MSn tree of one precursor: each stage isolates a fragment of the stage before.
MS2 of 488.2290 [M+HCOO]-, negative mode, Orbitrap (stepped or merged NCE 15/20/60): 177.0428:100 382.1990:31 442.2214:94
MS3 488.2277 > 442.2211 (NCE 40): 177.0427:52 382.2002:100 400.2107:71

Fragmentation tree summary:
C26H34NO8- -(CH2O2)-> C25H32NO6-
Q: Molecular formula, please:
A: C25H33NO6
Q: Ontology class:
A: Organoheterocyclic compounds > Isoindoles and derivatives > Isoindoles
Q: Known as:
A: Stachyin A
Q: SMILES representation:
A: CC(=O)OC1CC2(C)C(CCC(C)C23Cc2c(O)cc4c(c2O3)CNC4=O)C(C)(C)C1O
